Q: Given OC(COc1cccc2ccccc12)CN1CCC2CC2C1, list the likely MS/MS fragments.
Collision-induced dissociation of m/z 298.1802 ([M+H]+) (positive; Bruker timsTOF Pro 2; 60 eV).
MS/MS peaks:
tall, >30%	79.054, 81.070, 86.060, 110.096, 115.054, 127.055, 128.062, 129.070, 153.070, 155.085
medium, 5-30%	154.077, 165.070
